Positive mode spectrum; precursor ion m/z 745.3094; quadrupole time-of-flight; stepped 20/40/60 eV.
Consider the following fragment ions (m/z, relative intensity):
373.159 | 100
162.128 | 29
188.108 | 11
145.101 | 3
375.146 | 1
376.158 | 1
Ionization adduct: [2M+H]+. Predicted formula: C20H24N2O3S. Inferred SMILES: CS(=O)(=O)c1ccc(CNC(=O)N2CCC(c3ccccc3)CC2)cc1. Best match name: N-[(4-methanesulfonylphenyl)methyl]-4-phenylpiperidine-1-carboxamide.
